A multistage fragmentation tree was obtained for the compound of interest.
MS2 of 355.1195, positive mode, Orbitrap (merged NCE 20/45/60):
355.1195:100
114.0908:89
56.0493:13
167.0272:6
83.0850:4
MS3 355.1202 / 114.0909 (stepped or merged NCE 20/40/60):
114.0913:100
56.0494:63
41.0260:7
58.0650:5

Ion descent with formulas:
C16H20N4NaO2S+, minus C10H8N3NaOS gives C6H12NO+
{"adduct": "[M+Na]+", "formula": "C16H20N4O2S", "smiles": "n1c(SCC(=O)NC2CCCCC2)nc2c(C)cccn2c1=O"}
